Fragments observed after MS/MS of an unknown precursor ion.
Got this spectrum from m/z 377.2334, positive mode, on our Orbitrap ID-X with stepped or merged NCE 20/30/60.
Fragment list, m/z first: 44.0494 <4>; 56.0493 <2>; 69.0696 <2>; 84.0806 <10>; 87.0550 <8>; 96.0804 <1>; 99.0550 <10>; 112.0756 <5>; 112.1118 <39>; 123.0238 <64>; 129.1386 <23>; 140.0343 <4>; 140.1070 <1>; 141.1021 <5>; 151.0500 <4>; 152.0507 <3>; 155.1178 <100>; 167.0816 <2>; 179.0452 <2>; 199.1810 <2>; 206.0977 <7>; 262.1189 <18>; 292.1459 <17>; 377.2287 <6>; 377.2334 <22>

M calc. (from [M+H]+): 377.2334 - 1.0073 = 376.2261 Da
Note: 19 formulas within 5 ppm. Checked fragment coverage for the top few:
C23H28N4O -0.5 ppm, 64%
C13H26F2N10O +0.6 ppm, 84%
C15H32N6O3S +1.2 ppm, 69%
C20H29FN4O2 -3.5 ppm, 93%
C21H33N2O2P -4.9 ppm, 71%
m/z 151.0500 is explained by C20H29FN4O2 as C7H7N2O2+; no subformula of C13H26F2N10O matches it.
Fragment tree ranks C20H29FN4O2 first (-3.5 ppm, RDBE 8).
Fragment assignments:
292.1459 C15H19FN3O2+, loss of piperidine (C5H11N)
155.1178 C8H15N2O+, loss of C12H15FN2O
129.1386 C7H17N2+, loss of C13H13FN2O2
123.0238 C7H4FO+, loss of C13H26N4O
112.1118 C7H14N+, loss of C13H16FN3O2
The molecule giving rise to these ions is O=C(NCCN1CCCCC1)NC1CCN(C(=O)c2ccccc2F)CC1 (C20H29FN4O2).
